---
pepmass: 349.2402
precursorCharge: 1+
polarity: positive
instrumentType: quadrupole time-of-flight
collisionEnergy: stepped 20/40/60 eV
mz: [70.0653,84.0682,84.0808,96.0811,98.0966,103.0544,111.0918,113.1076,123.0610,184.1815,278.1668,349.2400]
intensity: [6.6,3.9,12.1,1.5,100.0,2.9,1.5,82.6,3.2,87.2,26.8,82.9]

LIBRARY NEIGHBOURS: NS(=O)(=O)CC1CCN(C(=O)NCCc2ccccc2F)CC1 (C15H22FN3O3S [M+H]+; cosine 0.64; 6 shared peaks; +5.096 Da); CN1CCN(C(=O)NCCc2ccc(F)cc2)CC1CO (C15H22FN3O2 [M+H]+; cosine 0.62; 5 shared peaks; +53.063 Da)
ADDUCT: [M+H]+
CANDIDATE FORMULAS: C19H29FN4O (+1.1 ppm), C11H28N10O3 (-4.8 ppm), C18H33FO5 (+4.9 ppm), C19H32N4S (-5.3 ppm); 19 CHNOPSFCl formulas within 10 ppm
FORMULA: C19H29FN4O
FRAGMENTS: 184.1815 C10H22N3+, 113.1076 C6H13N2+, 98.0966 C6H12N+
DIAGNOSTIC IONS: 70.0653 = pyrrolinium (proline/pyrrolidine immonium)
SMILES: N1(CCN2CCCC2)CCN(C(=O)NCCc2ccc(F)cc2)CC1
NAME: N-[2-(4-fluorophenyl)ethyl]-4-[2-(pyrrolidin-1-yl)ethyl]piperazine-1-carboxamide
